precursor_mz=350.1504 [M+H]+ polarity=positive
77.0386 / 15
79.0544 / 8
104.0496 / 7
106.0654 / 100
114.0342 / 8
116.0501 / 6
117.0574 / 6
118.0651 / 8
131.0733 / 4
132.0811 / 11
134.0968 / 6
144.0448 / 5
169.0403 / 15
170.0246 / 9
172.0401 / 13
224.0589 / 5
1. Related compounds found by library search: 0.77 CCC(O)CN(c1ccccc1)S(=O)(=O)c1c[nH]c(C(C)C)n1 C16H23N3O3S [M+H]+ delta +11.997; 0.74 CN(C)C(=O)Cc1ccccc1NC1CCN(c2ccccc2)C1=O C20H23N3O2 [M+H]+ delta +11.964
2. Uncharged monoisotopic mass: 349.1426
3. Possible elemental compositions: C20H19N3O3 (+1.4 ppm), C14H20N7O2P (+4.3 ppm), C12H23F4N3O2S (-4.5 ppm), C16H25ClFNO4 (-7.1 ppm), C12H26ClF2N3O2S (+8.3 ppm); 64 CHNOPSFCl formulas within 10 ppm
4. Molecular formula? C20H19N3O3
5. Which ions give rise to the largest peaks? 170.0246 C10H4NO2+; 169.0403 C10H5N2O+; 132.0811 C9H10N+; 118.0651 C8H8N+; 114.0342 C8H4N+; 106.0654 C7H8N+; 79.0544 C6H7+; 77.0386 C6H5+
6. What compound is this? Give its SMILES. CC(O)CN(Cc1nc2c(oc3ccccc32)c(=O)[nH]1)c1ccccc1
7. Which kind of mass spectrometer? Bruker timsTOF Pro 2
8. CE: 60 eV
9. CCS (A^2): 182.8
